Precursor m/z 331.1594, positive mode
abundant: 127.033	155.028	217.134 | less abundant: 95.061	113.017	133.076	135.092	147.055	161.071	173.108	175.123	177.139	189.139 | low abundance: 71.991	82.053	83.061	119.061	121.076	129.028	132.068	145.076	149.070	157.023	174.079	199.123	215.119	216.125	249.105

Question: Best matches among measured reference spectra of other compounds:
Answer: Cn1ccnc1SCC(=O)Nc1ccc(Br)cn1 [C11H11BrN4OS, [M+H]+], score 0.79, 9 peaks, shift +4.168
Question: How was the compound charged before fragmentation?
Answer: [M+H]+
Question: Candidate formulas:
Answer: C17H22N4OS (+2.1 ppm), C13H27FO6S (+2.7 ppm), C15H24FN2O3P (+3.8 ppm), C13H22N4O6 (-5.5 ppm), C16H26O5S (+6.1 ppm); 45 CHNOPSFCl formulas within 10 ppm
Question: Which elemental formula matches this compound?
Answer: C17H22N4OS
Question: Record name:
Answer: 2-[(1-methyl-1H-imidazol-2-yl)sulfanyl]-N-[2-(piperidin-1-yl)phenyl]acetamide
Question: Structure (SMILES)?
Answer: Cn1ccnc1SCC(=O)Nc1ccccc1N1CCCCC1
Question: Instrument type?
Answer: Bruker timsTOF Pro 2
Question: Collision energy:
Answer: 40 eV
Question: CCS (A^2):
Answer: 176.1
